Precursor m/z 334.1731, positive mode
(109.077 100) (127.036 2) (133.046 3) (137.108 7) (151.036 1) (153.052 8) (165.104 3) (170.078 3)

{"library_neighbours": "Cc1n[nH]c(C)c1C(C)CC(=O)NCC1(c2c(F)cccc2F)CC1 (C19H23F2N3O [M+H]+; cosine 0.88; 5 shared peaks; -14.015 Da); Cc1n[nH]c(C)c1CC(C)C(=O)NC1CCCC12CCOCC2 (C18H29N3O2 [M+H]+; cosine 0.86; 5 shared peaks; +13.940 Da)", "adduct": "[M+H]+", "formula": "C18H21F2N3O", "fragments": "153.052 C9H7F2+, 137.108 C8H13N2+, 109.077 C6H9N2+", "rdbe": "9", "smiles": "Cc1n[nH]c(C)c1CC(C)C(=O)NC1CC1c1ccc(F)cc1F", "instrument": "Bruker timsTOF Pro 2", "collision_energy": "40 eV", "ccs": "182.6"}
